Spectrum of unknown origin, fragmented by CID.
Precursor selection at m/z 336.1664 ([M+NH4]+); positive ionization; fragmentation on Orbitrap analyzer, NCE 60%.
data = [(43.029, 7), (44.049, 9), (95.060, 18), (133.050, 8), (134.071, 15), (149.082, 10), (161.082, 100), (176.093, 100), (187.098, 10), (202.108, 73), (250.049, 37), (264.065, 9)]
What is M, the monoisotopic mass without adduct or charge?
318.1328
Give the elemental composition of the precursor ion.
C15H22N5O4+
Interpreted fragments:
187.098 C10H11N4+; 133.050 C6H5N4+; 44.049 C2H6N+
Precursor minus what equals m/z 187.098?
C5H11NO4
Give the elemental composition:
C15H18N4O4
Notes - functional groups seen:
ester; methoxy; benzene ring
Molecular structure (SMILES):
CCOC(=O)c1ccc(Oc2nc(OC)nc(N(C)C)n2)cc1
